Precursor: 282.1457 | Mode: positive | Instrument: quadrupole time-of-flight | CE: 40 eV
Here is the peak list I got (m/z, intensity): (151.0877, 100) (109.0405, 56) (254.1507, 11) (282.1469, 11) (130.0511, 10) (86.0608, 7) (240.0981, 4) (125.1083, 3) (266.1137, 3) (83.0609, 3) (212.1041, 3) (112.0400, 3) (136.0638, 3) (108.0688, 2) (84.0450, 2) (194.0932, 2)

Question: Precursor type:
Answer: [M+H]+
Question: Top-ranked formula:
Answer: C13H19N3O4
Question: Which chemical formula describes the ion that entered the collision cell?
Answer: C13H20N3O4+
Question: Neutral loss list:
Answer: CO (carbon monoxide) to 254.1507, C3H6 (propene) to 240.0981
Question: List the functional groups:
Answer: carboxylic acid, amide, morpholine, pyrazole
Question: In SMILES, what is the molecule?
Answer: CC(C)c1cc(C(=O)N2CCOC(C(=O)O)C2)n(C)n1
